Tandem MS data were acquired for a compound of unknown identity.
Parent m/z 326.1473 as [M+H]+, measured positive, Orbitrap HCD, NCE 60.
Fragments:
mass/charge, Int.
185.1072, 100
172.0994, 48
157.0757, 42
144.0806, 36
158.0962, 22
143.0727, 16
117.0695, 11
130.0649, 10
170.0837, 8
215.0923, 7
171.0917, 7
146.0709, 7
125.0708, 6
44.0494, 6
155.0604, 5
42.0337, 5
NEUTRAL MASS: 325.1402
PRECURSOR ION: C16H19F3N3O+
FRAGMENTS: 185.1072 C12H13N2+; 172.0994 C11H12N2+; 158.0962 C11H12N+; 157.0757 C10H9N2+; 144.0806 C10H10N+
FORMULA: C16H18F3N3O
RDBE: 8
GROUPS: amide; benzene ring; pyrazole; trifluoromethyl
SMILES: Cn1nccc1-c1ccc(CCNC(=O)CCC(F)(F)F)cc1
